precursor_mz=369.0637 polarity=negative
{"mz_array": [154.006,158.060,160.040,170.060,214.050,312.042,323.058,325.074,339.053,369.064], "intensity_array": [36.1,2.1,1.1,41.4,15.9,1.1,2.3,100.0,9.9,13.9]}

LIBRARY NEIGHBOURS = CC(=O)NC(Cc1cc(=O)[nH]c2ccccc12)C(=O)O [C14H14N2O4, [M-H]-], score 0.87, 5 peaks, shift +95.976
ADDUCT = [M-H]-
NEUTRAL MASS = 370.0720
CANDIDATE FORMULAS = C14H15ClF4N2O3 (+0.7 ppm), C13H24ClN2O2PS2 (+1.2 ppm), C19H15ClN2O4 (-2.9 ppm); 82 CHNOPSFCl formulas within 5 ppm
FORMULA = C19H15ClN2O4
SMILES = O=C(NC(Cc1cc(=O)[nH]c2ccccc12)C(=O)O)c1ccc(Cl)cc1
NAME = rebamipide
INSTRUMENT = Orbitrap ID-X
COLLISION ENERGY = 15% (normalized)
